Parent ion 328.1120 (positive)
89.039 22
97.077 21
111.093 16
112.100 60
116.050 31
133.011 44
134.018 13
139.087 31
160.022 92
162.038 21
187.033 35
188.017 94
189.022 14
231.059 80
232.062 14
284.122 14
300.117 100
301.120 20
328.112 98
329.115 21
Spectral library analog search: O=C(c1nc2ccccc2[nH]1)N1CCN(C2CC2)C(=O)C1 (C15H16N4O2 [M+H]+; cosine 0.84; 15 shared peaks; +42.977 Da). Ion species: [M+H]+. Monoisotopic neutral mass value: 327.1041. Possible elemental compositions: C25H13N (-0.2 ppm), C10H17N9S2 (-0.3 ppm), C17H17N3O2S (+1.8 ppm), C13H17N3O7 (-5.9 ppm), C10H14FN9OS (+6.5 ppm); 57 CHNOPSFCl formulas within 10 ppm. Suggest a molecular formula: C17H17N3O2S. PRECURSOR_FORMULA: C17H18N3O2S+. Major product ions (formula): 300.117 C16H18N3OS+, 231.059 C12H11N2OS+, 188.017 C10H6NOS+, 187.033 C10H7N2S+, 160.022 C9H6NS+, 139.087 C7H11N2O+, 112.100 C6H12N2+, 97.077 C5H9N2+. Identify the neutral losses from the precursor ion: CO (carbon monoxide) to 300.117. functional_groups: amide, lactam, benzene ring, piperazine, thiazole. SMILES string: O=C(c1nc(-c2ccccc2)cs1)N1CCN(C2CC2)C(=O)C1. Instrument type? Bruker timsTOF Pro 2. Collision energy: stepped 20/40/60 eV. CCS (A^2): 173.1.
